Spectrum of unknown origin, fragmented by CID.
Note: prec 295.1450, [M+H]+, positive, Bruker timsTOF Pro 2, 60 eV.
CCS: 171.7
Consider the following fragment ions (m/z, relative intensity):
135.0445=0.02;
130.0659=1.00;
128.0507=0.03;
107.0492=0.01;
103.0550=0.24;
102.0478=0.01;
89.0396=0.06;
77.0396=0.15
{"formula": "C18H18N2O2", "groups": "amide, alcohol, benzene ring, indole", "smiles": "CN(Cc1cccc2[nH]ccc12)C(=O)c1cccc(CO)c1"}
